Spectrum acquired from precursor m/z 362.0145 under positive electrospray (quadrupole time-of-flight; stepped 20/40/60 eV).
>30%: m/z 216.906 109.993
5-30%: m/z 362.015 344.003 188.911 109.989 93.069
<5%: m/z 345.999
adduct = [M+H]+
precursor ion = C14H18BrClNO3+
formula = C14H17BrClNO3
name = 2-bromo-4-chloro-N-{[4-(hydroxymethyl)oxan-4-yl]methyl}benzamide
smiles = O=C(NCC1(CO)CCOCC1)c1ccc(Cl)cc1Br
